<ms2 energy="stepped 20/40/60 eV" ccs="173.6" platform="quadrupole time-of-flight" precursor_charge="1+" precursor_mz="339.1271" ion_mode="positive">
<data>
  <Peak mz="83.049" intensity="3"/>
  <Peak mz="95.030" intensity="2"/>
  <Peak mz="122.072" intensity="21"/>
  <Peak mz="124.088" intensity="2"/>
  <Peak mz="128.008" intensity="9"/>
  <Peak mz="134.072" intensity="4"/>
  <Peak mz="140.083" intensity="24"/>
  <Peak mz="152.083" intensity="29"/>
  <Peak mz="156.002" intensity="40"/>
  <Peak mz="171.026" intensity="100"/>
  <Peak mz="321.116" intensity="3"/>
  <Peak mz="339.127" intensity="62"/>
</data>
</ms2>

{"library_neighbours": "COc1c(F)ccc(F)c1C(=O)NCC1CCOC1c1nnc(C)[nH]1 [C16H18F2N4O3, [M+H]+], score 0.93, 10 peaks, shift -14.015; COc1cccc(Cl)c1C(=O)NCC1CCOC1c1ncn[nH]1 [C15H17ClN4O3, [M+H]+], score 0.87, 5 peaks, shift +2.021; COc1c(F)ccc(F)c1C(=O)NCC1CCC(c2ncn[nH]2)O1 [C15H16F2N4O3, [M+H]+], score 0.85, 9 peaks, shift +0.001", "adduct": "[M+H]+", "candidate_formulas": "C12H17F3N4O4 (-1.1 ppm), C15H16F2N4O3 (+2.3 ppm), C13H18F4N4S (+2.9 ppm), C17H23ClN2OS (-6.3 ppm), C13H24FN2O3PS (-9.2 ppm); 69 CHNOPSFCl formulas within 10 ppm", "formula": "C15H16F2N4O3", "fragments": "171.026 C8H5F2O2+", "smiles": "COc1c(F)ccc(F)c1C(=O)NCC1CCOC1c1ncn[nH]1", "name": "3,6-difluoro-2-methoxy-N-{[(2S,3S)-2-(1H-1,2,4-triazol-5-yl)oxolan-3-yl]methyl}benzamide"}
